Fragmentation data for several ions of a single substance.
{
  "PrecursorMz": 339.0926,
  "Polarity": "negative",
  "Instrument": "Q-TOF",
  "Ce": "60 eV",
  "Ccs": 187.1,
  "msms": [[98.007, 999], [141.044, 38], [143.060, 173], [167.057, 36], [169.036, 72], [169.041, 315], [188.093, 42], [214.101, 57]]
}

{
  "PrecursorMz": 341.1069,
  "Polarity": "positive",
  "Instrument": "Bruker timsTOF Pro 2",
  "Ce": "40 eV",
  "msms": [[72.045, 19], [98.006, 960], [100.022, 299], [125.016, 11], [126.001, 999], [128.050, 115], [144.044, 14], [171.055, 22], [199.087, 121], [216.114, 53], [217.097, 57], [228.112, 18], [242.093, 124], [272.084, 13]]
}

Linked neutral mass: 340.0999 from 339.0926 as [M-H]-, 340.0996 from 341.1069 as [M+H]+
Proposed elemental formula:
C17H16N4O2S
Main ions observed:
from the [M-H]- precursor, 169.041 C10H5N2O-, 98.007 C4H4NS-
Name:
N-ethyl-2-(2-methyl-1,3-thiazole-5-amido)quinoline-4-carboxamide
Best-matching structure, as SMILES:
CCNC(=O)c1cc(NC(=O)c2cnc(C)s2)nc2ccccc12
